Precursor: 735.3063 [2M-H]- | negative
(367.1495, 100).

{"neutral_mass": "368.1572", "formula": "C16H19F3N6O", "instrument": "Bruker timsTOF Pro 2", "collision_energy": "20/40/60 eV combined", "ccs": "263.4"}
